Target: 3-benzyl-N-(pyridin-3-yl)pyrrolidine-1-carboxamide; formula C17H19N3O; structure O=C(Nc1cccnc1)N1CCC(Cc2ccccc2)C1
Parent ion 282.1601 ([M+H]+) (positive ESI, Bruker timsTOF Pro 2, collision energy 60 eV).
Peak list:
66.034(4) (C4H4N+), 78.034(13) (C5H4N+), 91.055(8) (C7H7+), 93.045(7) (C5H5N2+), 94.029(6) (C5H4NO+), 115.054(2) (C9H7+), 117.070(2) (C9H9+), 121.040(100) (C6H5N2O+)
Ion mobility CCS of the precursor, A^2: 173.9
